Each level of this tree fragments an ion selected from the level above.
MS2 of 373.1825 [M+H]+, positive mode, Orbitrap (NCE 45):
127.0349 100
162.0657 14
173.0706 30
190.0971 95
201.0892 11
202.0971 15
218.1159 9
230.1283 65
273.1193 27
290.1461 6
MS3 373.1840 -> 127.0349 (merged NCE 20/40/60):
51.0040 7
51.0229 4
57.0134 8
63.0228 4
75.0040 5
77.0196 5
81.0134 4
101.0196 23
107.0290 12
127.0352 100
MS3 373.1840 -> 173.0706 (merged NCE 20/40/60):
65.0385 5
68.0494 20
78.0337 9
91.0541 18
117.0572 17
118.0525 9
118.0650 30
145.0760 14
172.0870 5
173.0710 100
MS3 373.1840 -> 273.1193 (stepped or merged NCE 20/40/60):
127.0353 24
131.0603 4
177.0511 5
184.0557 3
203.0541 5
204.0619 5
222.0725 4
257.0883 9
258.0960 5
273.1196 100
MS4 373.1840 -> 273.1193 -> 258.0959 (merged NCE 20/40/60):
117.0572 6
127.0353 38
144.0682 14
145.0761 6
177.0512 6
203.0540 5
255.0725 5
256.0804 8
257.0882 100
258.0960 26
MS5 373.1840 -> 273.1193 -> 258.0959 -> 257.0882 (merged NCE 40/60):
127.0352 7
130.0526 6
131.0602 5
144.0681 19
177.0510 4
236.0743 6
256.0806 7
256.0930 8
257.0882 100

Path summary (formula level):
C20H23F2N4O+ -(C13H18N4O)-> C7H5F2+
C20H23F2N4O+ -(C10H14F2N2)-> C10H9N2O+
C20H23F2N4O+ -(C4H8N2O)-> C16H15F2N2+ -(CH3)-> C15H12F2N2+ -(H)-> C15H11F2N2+
What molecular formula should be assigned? C20H22F2N4O
Known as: N-CYCLOPROPYL-6-(3-{[(3,4-DIFLUOROPHENYL)METHYL]AMINO}PYRROLIDIN-1-YL)PYRIDINE-3-CARBOXAMIDE
Predicted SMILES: O=C(NC1CC1)c1ccc(N2CCC(NCc3ccc(F)c(F)c3)C2)nc1
